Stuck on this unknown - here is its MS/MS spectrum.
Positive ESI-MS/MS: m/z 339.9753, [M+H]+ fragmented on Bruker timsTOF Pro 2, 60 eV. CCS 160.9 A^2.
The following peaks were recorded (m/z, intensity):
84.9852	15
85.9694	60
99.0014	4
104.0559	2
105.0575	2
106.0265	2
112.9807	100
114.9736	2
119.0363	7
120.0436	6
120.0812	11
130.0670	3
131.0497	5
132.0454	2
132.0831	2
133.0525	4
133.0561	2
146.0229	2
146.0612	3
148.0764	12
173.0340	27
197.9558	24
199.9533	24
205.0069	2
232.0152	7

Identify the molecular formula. C12H10BrN3O2S. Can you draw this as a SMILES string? CC1CN(C(=O)c2cnsn2)c2cc(Br)ccc2O1.
